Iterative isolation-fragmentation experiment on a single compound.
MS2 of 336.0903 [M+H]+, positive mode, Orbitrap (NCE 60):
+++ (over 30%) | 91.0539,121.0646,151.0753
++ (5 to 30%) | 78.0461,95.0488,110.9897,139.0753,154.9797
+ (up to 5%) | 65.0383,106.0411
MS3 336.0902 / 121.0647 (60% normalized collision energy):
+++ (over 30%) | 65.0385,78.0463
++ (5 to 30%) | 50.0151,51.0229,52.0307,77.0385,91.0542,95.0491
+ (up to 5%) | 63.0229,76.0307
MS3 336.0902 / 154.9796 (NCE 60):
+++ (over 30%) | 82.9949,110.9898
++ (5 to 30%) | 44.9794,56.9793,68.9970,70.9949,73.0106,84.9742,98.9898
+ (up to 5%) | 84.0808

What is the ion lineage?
C16H18NO5S+, minus C8H9NO4S gives C8H9O+
C16H18NO5S+, minus C10H15NO2 gives C6H3O3S+
{"formula": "C16H17NO5S", "smiles": "COc1ccc(CN(C)C(=O)c2ccc(C(=O)O)s2)c(OC)c1"}
